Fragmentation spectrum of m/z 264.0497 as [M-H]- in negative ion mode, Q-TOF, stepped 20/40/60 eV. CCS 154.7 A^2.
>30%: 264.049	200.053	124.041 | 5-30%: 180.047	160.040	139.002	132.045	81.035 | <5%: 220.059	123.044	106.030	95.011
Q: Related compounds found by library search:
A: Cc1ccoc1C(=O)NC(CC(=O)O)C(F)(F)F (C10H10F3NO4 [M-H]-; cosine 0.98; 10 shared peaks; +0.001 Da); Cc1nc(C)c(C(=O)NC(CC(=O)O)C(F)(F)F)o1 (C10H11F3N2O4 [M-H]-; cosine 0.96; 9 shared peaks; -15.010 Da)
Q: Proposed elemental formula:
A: C10H10F3NO4
Q: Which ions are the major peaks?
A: 200.053 C9H8F2NO2-, 180.047 C9H7FNO2-, 160.040 C9H6NO2-, 139.002 C4H2F3O2-, 132.045 C8H6NO-, 124.041 C6H6NO2-, 106.030 C6H4NO-, 81.035 C5H5O-
Q: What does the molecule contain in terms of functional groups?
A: carboxylic acid; amide; furan; trifluoromethyl
Q: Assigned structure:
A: Cc1ccc(C(=O)NC(CC(=O)O)C(F)(F)F)o1
